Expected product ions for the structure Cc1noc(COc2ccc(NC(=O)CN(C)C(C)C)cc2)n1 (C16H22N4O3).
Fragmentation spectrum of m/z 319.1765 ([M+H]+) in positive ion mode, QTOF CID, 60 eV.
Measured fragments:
77.0390 6; 80.0495 7; 86.0969 100; 91.0543 3; 92.0493 4; 93.0570 4; 94.0655 9; 95.0604 12; 108.0449 5; 109.0524 13; 109.0751 3; 120.0417 3
CCS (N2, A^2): 177.8
